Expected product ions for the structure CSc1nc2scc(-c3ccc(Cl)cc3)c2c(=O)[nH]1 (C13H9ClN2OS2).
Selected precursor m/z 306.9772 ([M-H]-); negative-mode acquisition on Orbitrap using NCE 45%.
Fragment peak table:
41.9980 100
57.9751 38
166.9723 16
217.9832 25
233.9776 7
260.9893 13
273.9968 11
306.9773 80
